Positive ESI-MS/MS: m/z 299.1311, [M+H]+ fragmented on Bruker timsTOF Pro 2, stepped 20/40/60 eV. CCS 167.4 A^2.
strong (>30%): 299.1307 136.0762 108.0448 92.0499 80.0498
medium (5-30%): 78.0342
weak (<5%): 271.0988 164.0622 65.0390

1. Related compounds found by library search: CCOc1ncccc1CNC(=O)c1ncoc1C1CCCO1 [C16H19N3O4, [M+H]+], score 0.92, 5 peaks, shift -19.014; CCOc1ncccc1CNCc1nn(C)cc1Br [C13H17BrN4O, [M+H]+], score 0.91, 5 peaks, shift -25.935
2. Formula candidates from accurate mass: C16H15FN4O (+2.8 ppm), C11H21F2N2O3P (-6.6 ppm), C14H25Cl2FO (-9.5 ppm); 32 CHNOPSFCl formulas within 10 ppm
3. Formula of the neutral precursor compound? C16H15FN4O
4. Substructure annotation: benzene ring, pyridine, pyrimidine, aryl fluoride
5. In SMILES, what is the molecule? CCOc1ncccc1CNc1ncnc2c(F)cccc12
6. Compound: N-[(2-ethoxypyridin-3-yl)methyl]-8-fluoroquinazolin-4-amine
